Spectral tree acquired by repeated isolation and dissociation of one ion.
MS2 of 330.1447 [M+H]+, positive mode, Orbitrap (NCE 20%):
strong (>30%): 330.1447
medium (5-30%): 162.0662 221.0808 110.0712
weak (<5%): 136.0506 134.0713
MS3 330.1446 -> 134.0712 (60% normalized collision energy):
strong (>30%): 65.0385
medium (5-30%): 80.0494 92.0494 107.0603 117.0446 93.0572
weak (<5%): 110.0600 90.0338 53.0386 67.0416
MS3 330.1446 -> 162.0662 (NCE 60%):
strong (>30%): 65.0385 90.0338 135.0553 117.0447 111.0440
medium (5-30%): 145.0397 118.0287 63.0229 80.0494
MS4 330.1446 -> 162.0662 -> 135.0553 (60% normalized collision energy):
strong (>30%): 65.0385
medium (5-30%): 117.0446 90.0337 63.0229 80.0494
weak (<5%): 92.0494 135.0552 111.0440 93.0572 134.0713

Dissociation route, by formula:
C17H20N3O4+ -(C10H12O4)-> C7H8N3+
C17H20N3O4+ -(C9H12O3)-> C8H8N3O+ -(CHN)-> C7H7N2O+
Q: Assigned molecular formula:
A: C17H19N3O4
Q: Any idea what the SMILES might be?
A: COc1cc(C2CC(=O)c3cnc(N)nc3C2)cc(OC)c1OC
